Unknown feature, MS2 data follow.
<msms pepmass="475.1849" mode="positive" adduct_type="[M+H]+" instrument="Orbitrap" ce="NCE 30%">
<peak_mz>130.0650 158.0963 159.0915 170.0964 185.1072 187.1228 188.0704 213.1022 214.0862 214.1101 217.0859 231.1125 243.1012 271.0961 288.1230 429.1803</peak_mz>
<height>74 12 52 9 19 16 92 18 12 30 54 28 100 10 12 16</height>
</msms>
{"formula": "C27H26N2O6", "smiles": "Cc1cc(OC(C)C(=O)NC(Cc2c[nH]c3ccccc23)C(=O)O)c2c3c(c(=O)oc2c1)CCC3", "name": "EiM07-17202"}
